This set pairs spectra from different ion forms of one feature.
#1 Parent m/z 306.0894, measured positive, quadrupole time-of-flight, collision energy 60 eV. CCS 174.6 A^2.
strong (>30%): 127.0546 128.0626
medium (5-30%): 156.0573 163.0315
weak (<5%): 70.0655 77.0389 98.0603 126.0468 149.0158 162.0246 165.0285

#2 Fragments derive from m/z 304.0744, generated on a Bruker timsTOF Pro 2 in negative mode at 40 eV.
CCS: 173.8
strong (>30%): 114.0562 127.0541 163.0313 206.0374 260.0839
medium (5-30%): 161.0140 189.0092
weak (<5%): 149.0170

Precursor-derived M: 305.0821 from 306.0894 as [M+H]+; 305.0817 from 304.0744 as [M-H]-.
Question: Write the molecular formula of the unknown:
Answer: C16H16ClNO3
Question: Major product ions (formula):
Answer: from the [M-H]- precursor, 260.0839 C15H15ClNO-, 206.0374 C11H9ClNO-, 163.0313 C10H8Cl-, 127.0541 C10H7-, 114.0562 C5H8NO2-
Question: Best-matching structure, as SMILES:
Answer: O=C(O)C1CCN(C(=O)C2C3Cc4cc(Cl)ccc4C32)C1
